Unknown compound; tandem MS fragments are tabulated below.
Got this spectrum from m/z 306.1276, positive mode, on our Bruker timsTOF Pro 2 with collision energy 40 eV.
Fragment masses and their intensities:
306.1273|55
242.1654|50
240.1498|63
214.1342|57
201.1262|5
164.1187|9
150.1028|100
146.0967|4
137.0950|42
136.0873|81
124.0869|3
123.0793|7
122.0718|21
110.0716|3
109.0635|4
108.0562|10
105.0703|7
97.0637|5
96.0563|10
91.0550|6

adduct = [M+H]+
fragments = 242.1654 C15H20N3+; 240.1498 C15H18N3+; 214.1342 C13H16N3+; 150.1028 C8H12N3+; 136.0873 C7H10N3+
neutral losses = O2S (sulfur dioxide) to 242.1654
formula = C15H19N3O2S
rdbe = 8
groups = sulfone, benzene ring
smiles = O=S1(=O)CCc2nnc(CCCc3ccccc3)n2CC1
